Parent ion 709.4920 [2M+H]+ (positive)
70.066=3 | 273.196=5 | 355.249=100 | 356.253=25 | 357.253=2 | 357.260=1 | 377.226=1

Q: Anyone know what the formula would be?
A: C21H30N4O
Q: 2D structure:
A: Cc1ccccc1C(CC(C)C)NC(=O)N1CCCC1c1cnn(C)c1
Q: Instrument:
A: Bruker timsTOF Pro 2
Q: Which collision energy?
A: 20 eV
Q: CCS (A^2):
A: 270.9
